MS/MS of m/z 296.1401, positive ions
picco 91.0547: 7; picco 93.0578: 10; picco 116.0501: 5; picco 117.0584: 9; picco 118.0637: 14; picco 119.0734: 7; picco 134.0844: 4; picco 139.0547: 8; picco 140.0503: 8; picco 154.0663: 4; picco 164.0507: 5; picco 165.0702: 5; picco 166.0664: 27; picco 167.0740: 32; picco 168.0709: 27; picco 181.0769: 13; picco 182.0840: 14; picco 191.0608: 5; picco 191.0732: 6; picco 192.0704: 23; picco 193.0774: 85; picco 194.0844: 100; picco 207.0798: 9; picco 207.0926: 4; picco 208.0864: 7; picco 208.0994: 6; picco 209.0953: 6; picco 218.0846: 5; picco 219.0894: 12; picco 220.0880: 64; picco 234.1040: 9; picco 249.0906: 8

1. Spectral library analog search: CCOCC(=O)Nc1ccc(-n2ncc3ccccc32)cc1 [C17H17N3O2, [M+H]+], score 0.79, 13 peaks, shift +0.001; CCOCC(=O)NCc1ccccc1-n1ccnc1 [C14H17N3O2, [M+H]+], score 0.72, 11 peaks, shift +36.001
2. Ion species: [M+H]+
3. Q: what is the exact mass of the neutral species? 295.1321
4. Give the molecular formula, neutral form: C17H17N3O2
5. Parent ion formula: C17H18N3O2+
6. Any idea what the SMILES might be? c1cccc2cnn(-c3ccc(NC(=O)C(C)OC)cc3)c12
7. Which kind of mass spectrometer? Bruker timsTOF Pro 2
8. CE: 60 eV
